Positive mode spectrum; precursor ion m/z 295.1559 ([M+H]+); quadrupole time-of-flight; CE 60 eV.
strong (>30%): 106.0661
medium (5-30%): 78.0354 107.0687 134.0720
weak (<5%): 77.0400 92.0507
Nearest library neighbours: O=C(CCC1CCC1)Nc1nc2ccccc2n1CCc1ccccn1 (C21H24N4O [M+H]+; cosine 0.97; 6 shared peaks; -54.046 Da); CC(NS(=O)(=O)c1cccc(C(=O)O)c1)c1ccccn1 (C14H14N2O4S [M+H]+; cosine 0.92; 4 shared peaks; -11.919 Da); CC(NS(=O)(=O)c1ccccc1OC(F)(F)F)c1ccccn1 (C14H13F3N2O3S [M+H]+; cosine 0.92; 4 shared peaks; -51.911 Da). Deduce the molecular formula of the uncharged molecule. C17H18N4O. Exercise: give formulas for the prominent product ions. 134.0720 C7H8N3+; 106.0661 C7H8N+; 78.0354 C5H4N+. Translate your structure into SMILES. CCC(=O)Nc1nc2ccccc2n1CCc1ccccn1.
